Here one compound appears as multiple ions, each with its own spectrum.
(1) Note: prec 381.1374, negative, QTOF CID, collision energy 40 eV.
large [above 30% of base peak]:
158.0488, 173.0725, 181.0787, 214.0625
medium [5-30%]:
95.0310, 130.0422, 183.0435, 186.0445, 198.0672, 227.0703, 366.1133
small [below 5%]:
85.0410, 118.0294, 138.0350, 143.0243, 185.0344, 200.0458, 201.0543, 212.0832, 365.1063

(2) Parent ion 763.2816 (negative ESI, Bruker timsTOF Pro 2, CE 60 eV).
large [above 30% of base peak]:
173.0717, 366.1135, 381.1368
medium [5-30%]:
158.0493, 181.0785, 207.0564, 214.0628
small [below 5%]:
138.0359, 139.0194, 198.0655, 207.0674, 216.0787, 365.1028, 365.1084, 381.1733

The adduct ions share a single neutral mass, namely 382.1447 from 381.1374 as [M-H]-, 382.1444 from 763.2816 as [2M-H]-.
Formula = C20H19FN4O3
Fragments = from the [M-H]- precursor, 366.1133 C19H15FN4O3-; 214.0625 C11H8N3O2-; 181.0787 C9H10FN2O-; 173.0725 C10H9N2O-; 158.0488 C9H6N2O-
Smiles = COc1ccc(-c2n[nH]cc2C(=O)NCCNC(=O)c2ccc(F)cc2)cc1
